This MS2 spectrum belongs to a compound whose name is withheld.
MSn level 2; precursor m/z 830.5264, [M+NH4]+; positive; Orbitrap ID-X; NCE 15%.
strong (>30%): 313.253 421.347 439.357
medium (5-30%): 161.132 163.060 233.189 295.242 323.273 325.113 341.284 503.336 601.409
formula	C43H72O14
name	Karaviloside V
smiles	COC1C=C2C(CCC(OC3OC(CO)C(O)C(O)C3O)C2(C)C)C2(C)CCC3(C)C(C(C)C(O)C(C=C(C)C)OC4OC(CO)C(O)C(O)C4O)CCC3(C)C12
